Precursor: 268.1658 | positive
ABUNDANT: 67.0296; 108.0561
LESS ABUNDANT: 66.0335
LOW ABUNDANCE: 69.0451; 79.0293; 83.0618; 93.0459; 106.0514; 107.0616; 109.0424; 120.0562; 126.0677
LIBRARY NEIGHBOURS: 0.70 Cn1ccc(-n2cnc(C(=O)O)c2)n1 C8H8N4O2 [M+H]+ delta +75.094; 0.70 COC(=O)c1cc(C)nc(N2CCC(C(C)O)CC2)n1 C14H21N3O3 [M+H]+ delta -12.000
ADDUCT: [M+H]+
CANDIDATE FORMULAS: C13H21N3O3 (+0.9 ppm), C11H23F2N3S (+1.7 ppm), C12H26ClNO3 (-6.0 ppm), C13H24ClF2N (+7.4 ppm), C11H18FN7 (-8.4 ppm); 10 CHNOPSFCl formulas within 10 ppm
FORMULA: C13H21N3O3
SMILES: COC(=O)c1cc(C)nc(NC(CO)C(C)(C)C)n1
INSTRUMENT: Bruker timsTOF Pro 2
COLLISION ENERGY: 60 eV
CCS: 165.2
